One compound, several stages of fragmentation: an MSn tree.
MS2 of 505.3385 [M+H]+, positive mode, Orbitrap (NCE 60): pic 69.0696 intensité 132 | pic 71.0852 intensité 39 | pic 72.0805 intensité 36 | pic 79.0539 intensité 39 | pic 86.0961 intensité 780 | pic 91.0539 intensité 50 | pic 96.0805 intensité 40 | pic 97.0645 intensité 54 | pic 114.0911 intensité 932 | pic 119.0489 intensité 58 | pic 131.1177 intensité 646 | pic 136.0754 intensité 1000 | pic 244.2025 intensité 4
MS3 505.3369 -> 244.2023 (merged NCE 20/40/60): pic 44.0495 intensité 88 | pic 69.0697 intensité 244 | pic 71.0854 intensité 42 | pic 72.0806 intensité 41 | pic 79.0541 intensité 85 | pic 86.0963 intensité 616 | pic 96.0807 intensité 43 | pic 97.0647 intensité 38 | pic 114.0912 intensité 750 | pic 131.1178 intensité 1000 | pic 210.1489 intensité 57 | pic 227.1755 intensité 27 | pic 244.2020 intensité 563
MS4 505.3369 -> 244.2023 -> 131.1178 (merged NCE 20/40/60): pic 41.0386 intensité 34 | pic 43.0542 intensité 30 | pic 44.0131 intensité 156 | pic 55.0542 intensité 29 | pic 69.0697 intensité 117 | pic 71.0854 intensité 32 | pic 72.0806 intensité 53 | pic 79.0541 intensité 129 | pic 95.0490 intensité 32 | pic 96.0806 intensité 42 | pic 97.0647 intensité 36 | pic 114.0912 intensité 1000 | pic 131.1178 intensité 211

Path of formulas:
C27H45N4O5+ -(C15H19NO3)-> C12H26N3O2+ -(C6H11NO)-> C6H15N2O+
- Provide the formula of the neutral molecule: C27H44N4O5
- 2D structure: CCCCCC(=O)NC(Cc1ccc(O)cc1)C(=O)NC(C(=O)NCCCCCC(N)=O)C(C)CC
- Name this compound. dihexa
